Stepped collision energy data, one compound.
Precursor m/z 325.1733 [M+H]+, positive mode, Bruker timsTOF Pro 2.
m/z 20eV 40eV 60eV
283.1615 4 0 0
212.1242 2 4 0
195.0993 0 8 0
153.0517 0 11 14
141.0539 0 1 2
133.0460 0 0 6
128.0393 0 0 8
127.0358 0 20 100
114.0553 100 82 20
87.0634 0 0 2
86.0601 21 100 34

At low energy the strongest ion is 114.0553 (C5H8NO2+), but at high energy 127.0358 (C7H5F2+) outgrows it.
What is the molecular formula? C17H22F2N2O2
Connectivity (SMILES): C1CCCC1(CNC(=O)CN(C)C(C)=O)c1c(F)cccc1F
